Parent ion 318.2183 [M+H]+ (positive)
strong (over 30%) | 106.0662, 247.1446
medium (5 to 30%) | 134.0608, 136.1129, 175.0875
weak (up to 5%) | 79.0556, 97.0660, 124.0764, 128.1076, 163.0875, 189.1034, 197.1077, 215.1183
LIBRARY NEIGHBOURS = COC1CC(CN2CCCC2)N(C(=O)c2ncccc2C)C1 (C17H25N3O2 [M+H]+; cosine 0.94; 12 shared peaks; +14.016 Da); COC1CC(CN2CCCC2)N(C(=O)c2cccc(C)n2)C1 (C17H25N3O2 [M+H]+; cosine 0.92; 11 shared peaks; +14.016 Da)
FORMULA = C18H27N3O2
PRECURSOR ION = C18H28N3O2+
RDBE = 7
NAME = 4-ethyl-2-[(2S,4S)-4-methoxy-2-[(pyrrolidin-1-yl)methyl]pyrrolidine-1-carbonyl]pyridine
SMILES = CCc1ccnc(C(=O)N2CC(OC)CC2CN2CCCC2)c1
INSTRUMENT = Bruker timsTOF Pro 2
COLLISION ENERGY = 40 eV
CCS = 180.8
